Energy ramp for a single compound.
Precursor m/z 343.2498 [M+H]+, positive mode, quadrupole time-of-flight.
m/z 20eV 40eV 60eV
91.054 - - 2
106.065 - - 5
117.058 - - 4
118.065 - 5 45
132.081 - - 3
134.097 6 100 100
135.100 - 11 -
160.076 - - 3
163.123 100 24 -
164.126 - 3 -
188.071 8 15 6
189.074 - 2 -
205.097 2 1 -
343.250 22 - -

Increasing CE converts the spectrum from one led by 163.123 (C10H15N2+) to one led by 134.097 (C9H12N+).
Q: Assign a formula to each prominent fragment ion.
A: 163.123 C10H15N2+; 134.097 C9H12N+; 118.065 C8H8N+
Q: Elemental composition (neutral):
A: C20H30N4O
Q: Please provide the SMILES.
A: CCc1cccnc1C(C)NCC1CCCOC1c1cnn(CC)c1
